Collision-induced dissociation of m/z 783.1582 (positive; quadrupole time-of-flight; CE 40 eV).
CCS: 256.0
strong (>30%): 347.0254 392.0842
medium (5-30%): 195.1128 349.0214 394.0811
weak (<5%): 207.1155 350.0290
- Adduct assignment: [2M+H]+
- Deduce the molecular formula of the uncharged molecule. C18H18ClN3O3S
- Label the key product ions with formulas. 347.0254 C16H12ClN2O3S+, 195.1128 C10H15N2O2+
- What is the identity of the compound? 3-({[5-(5-chlorothiophen-2-yl)-1,2-oxazol-4-yl]methyl}amino)-4-methoxy-N,N-dimethylbenzamide
- SMILES: COc1ccc(C(=O)N(C)C)cc1NCc1cnoc1-c1ccc(Cl)s1
